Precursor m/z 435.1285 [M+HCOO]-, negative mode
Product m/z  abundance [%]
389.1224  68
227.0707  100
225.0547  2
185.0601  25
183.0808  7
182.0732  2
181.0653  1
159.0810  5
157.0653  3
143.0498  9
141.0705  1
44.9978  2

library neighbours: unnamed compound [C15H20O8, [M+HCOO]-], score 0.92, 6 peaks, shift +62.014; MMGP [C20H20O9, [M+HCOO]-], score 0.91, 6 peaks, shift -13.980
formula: C20H22O8
fragments: 389.1224 C20H21O8-; 227.0707 C14H11O3-; 183.0808 C13H11O-; 143.0498 C10H7O-
class: Stilbene glycosides
np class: Shikimates and Phenylpropanoids / Stilbenoids
smiles: OCC1OC(Oc2cc(O)cc(C=Cc3ccc(O)cc3)c2)C(O)C(O)C1O
name: Resveratrol 3-Glucoside
instrument: Orbitrap ID-X
collision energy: NCE 15/20/60 merged
